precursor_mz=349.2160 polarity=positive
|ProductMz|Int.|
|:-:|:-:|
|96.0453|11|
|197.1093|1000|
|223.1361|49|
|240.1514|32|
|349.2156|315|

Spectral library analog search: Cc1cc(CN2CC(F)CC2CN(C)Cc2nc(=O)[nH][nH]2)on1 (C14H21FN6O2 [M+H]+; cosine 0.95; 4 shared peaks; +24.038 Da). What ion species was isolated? [M+H]+. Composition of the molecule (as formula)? C17H25FN6O. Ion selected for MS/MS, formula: C17H26FN6O+. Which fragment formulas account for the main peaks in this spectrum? 240.1514 C12H19FN3O+, 223.1361 C11H16FN4+, 197.1093 C10H14FN2O+. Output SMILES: Cc1cc(CN2CC(F)CC2CN(C)Cc2nc(C3CC3)n[nH]2)on1. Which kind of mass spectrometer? Bruker timsTOF Pro 2. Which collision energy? 20 eV. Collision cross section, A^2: 180.5.
